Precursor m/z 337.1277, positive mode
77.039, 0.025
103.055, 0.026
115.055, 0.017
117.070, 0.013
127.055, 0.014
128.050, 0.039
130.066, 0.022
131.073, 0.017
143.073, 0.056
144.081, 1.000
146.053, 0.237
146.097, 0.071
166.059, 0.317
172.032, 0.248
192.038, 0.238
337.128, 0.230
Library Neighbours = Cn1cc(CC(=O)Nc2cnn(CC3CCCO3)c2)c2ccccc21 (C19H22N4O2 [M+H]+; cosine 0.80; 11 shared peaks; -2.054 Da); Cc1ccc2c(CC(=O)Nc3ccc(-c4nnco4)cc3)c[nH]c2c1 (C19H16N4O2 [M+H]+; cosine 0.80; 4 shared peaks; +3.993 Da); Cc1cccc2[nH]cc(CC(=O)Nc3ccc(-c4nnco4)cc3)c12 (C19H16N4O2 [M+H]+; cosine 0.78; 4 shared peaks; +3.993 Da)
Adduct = [M+H]+
Candidate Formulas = C16H15F3N4O (+1.9 ppm), C9H23F2N4O3PS (+2.3 ppm), C16H23F3S2 (+3.3 ppm), C11H21F4N2O3P (-6.5 ppm), C9H12F4N10 (+6.5 ppm); 68 CHNOPSFCl formulas within 10 ppm
Formula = C16H15F3N4O
Smiles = Cn1nc(C(F)(F)F)cc1NC(=O)Cc1cn(C)c2ccccc12
Instrument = Bruker timsTOF Pro 2
Collision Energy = stepped 20/40/60 eV
Ccs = 175.6
